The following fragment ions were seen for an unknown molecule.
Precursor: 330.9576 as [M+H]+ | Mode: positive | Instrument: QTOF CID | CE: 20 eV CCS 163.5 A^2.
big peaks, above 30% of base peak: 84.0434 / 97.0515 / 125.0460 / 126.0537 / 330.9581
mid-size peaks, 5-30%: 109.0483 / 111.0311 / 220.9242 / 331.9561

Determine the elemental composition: C10H8BrClN4O2. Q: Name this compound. 2-(2-bromo-4-chlorophenoxy)-N-(4H-1,2,4-triazol-3-yl)acetamide. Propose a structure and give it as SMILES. c1(OCC(=O)Nc2nnc[nH]2)ccc(Cl)cc1Br.
